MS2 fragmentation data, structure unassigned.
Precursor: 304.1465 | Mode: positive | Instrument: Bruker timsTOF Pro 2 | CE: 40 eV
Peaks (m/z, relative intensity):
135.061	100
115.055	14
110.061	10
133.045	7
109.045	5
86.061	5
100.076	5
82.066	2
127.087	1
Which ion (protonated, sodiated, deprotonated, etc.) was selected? [M+H]+. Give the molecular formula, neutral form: C16H18FN3O2. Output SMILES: CCc1onc(C)c1NC(=O)NC1CCc2cc(F)ccc21.
